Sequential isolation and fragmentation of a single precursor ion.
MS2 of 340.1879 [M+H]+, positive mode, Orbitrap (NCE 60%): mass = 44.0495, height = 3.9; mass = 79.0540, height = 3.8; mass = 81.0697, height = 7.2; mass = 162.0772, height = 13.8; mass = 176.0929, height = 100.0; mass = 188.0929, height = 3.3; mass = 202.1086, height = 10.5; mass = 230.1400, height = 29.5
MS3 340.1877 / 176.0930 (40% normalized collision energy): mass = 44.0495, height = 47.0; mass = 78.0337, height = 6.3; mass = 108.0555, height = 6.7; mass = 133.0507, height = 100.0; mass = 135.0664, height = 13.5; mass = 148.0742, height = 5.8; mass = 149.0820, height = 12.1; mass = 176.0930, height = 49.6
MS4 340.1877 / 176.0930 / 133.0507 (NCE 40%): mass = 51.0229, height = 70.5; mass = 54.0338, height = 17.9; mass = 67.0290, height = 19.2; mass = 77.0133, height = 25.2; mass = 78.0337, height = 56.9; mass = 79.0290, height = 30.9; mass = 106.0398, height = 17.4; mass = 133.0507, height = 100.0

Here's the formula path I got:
C17H22N7O+, minus C9H12N2O gives C8H10N5+, minus C2H5N gives C6H5N4+
Formula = C17H21N7O
Smiles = Cc1cnc(OCC2CCCN(c3ncnc4c3cnn4C)C2)nc1
